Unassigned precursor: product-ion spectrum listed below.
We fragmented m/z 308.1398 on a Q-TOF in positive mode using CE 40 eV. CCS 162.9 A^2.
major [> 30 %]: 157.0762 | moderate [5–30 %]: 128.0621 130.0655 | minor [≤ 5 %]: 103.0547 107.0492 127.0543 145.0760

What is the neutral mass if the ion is [M+H]+? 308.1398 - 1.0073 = 307.1325 Da.
Elemental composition C18H17N3O2 (+1.5 ppm, RDBE 12), picked from 31 formulas within 10 ppm.
Formulas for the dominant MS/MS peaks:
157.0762 C10H9N2+, loss of C8H9NO2
145.0760 C9H9N2+, loss of C9H9NO2
130.0655 C9H8N+, loss of C9H10N2O2
Parts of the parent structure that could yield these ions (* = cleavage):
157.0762 *Cc1ccc(-n2cccn2)cc1
145.0760 *c1ccc(-n2cccn2)cc1
Verdict: O=C(Cc1ccccc1O)NCc1ccc(-n2cccn2)cc1 (formula C18H17N3O2).
